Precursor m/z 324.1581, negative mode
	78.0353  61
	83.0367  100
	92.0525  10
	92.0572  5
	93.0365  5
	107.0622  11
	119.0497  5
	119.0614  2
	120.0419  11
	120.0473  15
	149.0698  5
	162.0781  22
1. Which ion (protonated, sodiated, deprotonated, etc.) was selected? [M-H]-
2. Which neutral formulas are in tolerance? C16H19N7O (+0.8 ppm), C12H24FN3O6 (+1.4 ppm), C15H32ClNS2 (-3.4 ppm); 31 CHNOPSFCl formulas within 10 ppm
3. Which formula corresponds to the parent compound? C16H19N7O
4. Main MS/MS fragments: 162.0781 C7H8N5-; 120.0473 C7H6NO-; 78.0353 C5H4N-
5. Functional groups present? amide; pyridine; pyrimidine
6. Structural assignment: Cc1nc2ncnn2c(NCCC(=O)NCc2ccncc2)c1C
7. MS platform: Bruker timsTOF Pro 2
8. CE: 60 eV
9. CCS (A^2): 179.1
